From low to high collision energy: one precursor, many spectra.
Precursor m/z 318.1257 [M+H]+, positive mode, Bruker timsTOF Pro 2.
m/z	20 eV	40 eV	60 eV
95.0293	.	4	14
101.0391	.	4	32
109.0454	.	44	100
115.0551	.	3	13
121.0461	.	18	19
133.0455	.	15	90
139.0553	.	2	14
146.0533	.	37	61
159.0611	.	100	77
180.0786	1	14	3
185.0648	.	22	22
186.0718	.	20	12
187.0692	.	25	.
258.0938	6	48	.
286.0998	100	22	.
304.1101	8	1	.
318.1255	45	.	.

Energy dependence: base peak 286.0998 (C15H13FN3O2+) at low CE -> 109.0454 (C7H6F+) at high CE.
Identify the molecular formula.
C16H16FN3O3
Structure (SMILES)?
COC(=O)c1ccc(N2CCOC(c3ccc(F)cc3)C2)nn1
